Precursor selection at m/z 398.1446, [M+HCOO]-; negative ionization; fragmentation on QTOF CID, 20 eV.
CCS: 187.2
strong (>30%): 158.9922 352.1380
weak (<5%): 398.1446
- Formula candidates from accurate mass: C18H24FNO3S (+0.9 ppm), C13H19N7O5 (+4.6 ppm), C13H27N3O4S2 (+5.9 ppm); 55 CHNOPSFCl formulas within 10 ppm
- Suggest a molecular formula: C18H24FNO3S
- What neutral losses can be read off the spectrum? CH2O2 (formic acid from the adduct) to 352.1380
- Structure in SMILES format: CC(CS(=O)(=O)c1ccc(F)cc1)C(=O)NCCC1=CCCCC1
